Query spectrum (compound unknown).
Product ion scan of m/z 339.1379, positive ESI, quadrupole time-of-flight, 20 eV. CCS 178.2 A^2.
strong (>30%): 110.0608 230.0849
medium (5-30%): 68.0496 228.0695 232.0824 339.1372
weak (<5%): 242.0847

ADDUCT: [M+H]+
NEUTRAL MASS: 338.1300
PRECURSOR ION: C16H23N2O4S+
FRAGMENTS: 230.0849 C10H16NO3S+; 228.0695 C10H14NO3S+; 110.0608 C6H8NO+; 68.0496 C4H6N+
FORMULA: C16H22N2O4S
RDBE: 7
GROUPS: methoxy, tertiary amine, benzene ring
SMILES: COc1cccc(S(=O)(=O)CCN(C)Cc2c(C)noc2C)c1
